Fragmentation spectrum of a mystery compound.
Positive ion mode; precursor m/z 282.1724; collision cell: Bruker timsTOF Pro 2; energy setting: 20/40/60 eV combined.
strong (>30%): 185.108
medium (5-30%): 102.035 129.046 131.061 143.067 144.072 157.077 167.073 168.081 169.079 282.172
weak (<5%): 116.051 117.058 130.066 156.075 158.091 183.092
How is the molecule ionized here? [M+H]+
Based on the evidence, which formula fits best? C16H19N5
Name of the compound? 2-(3-{[(1H-pyrazol-3-yl)methyl]amino}piperidin-1-yl)benzonitrile
Proposed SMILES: N#Cc1ccccc1N1CCCC(NCc2cc[nH]n2)C1
